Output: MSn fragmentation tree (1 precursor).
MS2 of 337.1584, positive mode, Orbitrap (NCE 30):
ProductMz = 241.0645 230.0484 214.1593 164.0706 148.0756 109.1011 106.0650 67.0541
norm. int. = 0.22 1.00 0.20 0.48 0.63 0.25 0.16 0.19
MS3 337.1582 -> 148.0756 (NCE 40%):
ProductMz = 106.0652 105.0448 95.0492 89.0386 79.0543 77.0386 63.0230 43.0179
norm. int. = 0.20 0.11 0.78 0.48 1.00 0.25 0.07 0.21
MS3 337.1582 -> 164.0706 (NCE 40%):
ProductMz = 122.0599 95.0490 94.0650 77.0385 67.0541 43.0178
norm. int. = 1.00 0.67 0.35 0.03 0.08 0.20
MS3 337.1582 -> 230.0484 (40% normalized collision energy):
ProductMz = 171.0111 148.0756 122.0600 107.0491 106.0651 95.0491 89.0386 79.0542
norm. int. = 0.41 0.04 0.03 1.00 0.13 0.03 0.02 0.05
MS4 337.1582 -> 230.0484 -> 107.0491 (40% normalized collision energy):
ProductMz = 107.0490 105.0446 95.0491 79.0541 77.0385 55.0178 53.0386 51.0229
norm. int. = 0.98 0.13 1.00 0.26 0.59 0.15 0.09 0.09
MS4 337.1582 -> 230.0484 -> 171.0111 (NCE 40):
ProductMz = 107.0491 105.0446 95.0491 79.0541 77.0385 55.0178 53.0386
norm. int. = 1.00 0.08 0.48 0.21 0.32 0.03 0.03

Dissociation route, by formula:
C17H25N2O3S+ -(C8H15NO2S)-> C9H10NO+
Adduct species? [M+H]+. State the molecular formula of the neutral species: C17H24N2O3S. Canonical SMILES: CC(=O)NCc1ccc(S(=O)(=O)N2CC3(CCCCC3)C2)cc1.
